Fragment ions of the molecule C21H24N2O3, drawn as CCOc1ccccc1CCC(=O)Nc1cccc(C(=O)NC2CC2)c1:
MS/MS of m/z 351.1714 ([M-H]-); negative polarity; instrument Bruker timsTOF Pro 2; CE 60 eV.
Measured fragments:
[[92.0510,100] [C6H6N-] [93.0366,5] [C6H5O-] [106.0655,3] [C7H8N-] [118.0308,3] [C7H4NO-] [119.0503,47] [C8H7O-] [119.0618,6] [C7H7N2-] [146.0613,7] [C9H8NO-] [147.0434,8] [148.0776,5] [C9H10NO-] [175.0885,28] [C10H11N2O-] [215.0841,5] [C12H11N2O2-]]
Collision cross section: 193.9
